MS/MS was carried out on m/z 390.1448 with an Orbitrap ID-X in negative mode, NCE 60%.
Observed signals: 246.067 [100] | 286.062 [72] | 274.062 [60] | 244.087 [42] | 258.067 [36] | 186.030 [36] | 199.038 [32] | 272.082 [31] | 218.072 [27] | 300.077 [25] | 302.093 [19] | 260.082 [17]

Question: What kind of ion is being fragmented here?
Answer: [M-H]-
Question: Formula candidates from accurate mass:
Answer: C23H22FN3S (+0.6 ppm), C12H27F2N5O3S2 (-0.7 ppm), C16H30N3O2PS2 (+0.9 ppm), C16H32Cl2FNO2S (+1.5 ppm), C22H21N3O4 (-2.9 ppm); 57 CHNOPSFCl formulas within 5 ppm
Question: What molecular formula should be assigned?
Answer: C22H21N3O4
Question: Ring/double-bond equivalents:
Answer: 14
Question: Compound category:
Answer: Organoheterocyclic compounds > Diazanaphthalenes > Benzodiazines
Question: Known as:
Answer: Icotinib
Question: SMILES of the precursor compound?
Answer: C#Cc1cccc(Nc2ncnc3cc4c(cc23)OCCOCCOCCO4)c1
